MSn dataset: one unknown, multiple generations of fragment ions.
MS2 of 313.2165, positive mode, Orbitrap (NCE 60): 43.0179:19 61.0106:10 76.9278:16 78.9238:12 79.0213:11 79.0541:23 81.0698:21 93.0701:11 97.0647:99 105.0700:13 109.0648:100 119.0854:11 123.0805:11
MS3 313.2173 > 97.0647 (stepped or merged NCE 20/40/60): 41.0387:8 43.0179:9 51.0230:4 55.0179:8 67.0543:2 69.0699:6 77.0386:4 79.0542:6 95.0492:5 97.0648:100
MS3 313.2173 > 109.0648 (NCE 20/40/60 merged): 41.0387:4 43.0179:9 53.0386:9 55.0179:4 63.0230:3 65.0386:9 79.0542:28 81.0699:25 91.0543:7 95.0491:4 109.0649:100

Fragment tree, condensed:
C21H29O2+ -(C15H20O)-> C6H9O+
C21H29O2+ -(C14H20O)-> C7H9O+
1. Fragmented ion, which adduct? [M+H]+
2. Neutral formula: C21H28O2
3. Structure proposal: CC(=O)C1=CCC2C3CCC4=CC(=O)CCC4(C)C3CCC12C
4. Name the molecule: 16-Dehydroprogesterone
